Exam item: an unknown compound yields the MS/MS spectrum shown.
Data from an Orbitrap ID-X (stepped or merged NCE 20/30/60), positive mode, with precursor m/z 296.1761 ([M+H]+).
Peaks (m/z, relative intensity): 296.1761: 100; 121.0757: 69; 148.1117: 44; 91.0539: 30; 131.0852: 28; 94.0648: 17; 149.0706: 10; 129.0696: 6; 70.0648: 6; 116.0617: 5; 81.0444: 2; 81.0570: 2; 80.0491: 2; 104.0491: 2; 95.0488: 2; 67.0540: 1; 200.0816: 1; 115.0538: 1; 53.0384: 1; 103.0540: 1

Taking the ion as [M+H]+, the neutral mass is 296.1761 - 1.0073 = 295.1688 Da.
Tolerance 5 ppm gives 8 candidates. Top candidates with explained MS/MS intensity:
C18H21N3O +1.2 ppm, 100%
C8H19F2N9O +2.6 ppm, 51%
C15H22FN3O2 -2.6 ppm, 99%
C16H26NO2P -4.4 ppm, 64%
C17H26ClNO -5.0 ppm, 61%
C18H21N3O accounts for the largest share of fragment intensity and is selected (+1.2 ppm, RDBE 10).
What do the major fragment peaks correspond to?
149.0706 C8H9N2O+, loss of C10H13N
148.1117 C10H14N+, loss of C8H8N2O
131.0852 C10H11+, loss of C8H11N3O
129.0696 C10H9+, loss of C8H13N3O
121.0757 C7H9N2+, loss of C11H13NO
116.0617 C9H8+, loss of C9H14N3O
94.0648 C6H8N+, loss of C12H14N2O
91.0539 C7H7+, loss of C11H15N3O; benzyl/tropylium
70.0648 C4H8N+, loss of C14H14N2O; pyrrolinium (proline/pyrrolidine immonium)
Putative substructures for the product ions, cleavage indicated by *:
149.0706 *C(=O)C1CCc2[nH]ncc2C1
148.1117 *N1CCCC1c1ccccc1
131.0852 *CCCC(*)c1ccccc1
129.0696 *CCCC(*)c1ccccc1
Formula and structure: C18H21N3O; O=C(C1CCc2[nH]ncc2C1)N1CCCC1c1ccccc1
A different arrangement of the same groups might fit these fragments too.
